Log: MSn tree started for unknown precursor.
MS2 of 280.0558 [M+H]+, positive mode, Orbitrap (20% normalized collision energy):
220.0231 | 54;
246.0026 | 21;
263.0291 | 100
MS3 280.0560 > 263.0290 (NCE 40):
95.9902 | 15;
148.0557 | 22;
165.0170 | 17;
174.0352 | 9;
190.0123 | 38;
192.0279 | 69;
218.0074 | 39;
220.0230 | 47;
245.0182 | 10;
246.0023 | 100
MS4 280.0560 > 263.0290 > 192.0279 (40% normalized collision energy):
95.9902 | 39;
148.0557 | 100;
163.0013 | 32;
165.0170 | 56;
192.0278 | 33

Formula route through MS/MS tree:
C12H11FN3O2S+ -(H3N)-> C12H8FN2O2S+ -(C2HNO2)-> C10H7FNS+
1. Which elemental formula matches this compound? C12H10FN3O2S
2. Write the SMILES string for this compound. NC(=O)Nc1sc(-c2ccc(F)cc2)cc1C(N)=O
3. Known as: TPCA-1
